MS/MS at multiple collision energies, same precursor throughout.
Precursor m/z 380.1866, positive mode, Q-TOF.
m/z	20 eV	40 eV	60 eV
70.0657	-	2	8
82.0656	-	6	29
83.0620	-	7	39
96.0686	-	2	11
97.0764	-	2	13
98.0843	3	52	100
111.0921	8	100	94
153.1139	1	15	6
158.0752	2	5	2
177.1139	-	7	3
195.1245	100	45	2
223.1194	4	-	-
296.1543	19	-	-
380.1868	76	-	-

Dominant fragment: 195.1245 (C9H15N4O+) at low energy, 98.0843 (C5H10N2+) at high energy.
Adduct: [M+H]+. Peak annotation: 296.1543 C13H22N5OS+, 195.1245 C9H15N4O+, 153.1139 C7H13N4+, 111.0921 C6H11N2+, 98.0843 C5H10N2+, 97.0764 C5H9N2+, 96.0686 C5H8N2+, 83.0620 C4H7N2+. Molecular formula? C16H25N7O2S. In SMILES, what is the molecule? CCCCc1nnc(NC(=O)CN2CCN(Cc3noc(C)n3)CC2)s1. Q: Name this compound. N-(5-butyl-1,3,4-thiadiazol-2-yl)-2-{4-[(5-methyl-1,2,4-oxadiazol-3-yl)methyl]piperazin-1-yl}acetamide.
